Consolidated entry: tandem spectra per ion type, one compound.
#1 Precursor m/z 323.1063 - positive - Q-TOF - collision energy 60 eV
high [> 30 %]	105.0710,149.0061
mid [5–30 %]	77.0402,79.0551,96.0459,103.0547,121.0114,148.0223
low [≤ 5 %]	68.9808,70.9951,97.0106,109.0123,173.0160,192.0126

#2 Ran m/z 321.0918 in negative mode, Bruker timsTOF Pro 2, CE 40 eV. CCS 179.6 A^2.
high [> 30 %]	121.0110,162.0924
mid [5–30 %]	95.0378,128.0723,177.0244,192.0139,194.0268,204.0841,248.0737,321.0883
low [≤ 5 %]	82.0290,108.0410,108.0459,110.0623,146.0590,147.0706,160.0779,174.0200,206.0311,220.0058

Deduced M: 322.0990 from 323.1063 as [M+H]+, 322.0991 from 321.0918 as [M-H]-.
Question: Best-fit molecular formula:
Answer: C15H18N2O4S
Question: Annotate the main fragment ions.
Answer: from the [M+H]+ precursor, 105.0710 C8H9+, 103.0547 C8H7+, 96.0459 C5H6NO+, 79.0551 C6H7+, 77.0402 C6H5+
Question: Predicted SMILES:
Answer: Cc1cc(CS(=O)(=O)CC(=O)NC(C)c2ccccc2)no1
Question: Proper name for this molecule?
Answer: 2-[(5-methyl-1,2-oxazol-3-yl)methanesulfonyl]-N-(1-phenylethyl)acetamide
